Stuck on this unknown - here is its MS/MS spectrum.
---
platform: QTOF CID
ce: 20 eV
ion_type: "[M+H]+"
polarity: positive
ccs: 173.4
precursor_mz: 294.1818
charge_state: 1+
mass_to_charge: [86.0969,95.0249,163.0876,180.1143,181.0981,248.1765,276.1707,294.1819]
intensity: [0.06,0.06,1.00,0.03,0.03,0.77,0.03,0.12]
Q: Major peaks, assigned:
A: 276.1707 C15H22N3O2+, 248.1765 C14H22N3O+, 163.0876 C9H11N2O+, 95.0249 C4H3N2O+, 86.0969 C5H12N+
Q: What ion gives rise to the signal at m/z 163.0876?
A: C9H11N2O+
Q: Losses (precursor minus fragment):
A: H2O (water) to 276.1707, CH2O2 (formic acid (or H2O + CO)) to 248.1765
Q: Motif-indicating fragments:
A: 86.0969 = leucine/isoleucine immonium
Q: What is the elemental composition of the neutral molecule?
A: C15H23N3O3
Q: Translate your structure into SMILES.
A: CC(C)CC(NC(=O)c1ccn(C2CCCC2)n1)C(=O)O
